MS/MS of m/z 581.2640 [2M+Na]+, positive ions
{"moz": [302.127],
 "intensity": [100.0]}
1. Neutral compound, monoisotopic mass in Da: 279.1372
2. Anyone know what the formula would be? C17H17N3O
3. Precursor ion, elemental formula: C34H34N6NaO2+
4. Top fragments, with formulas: 302.127 C17H17N3NaO+
5. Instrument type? Bruker timsTOF Pro 2
6. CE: 20 eV
7. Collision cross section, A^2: 242.7
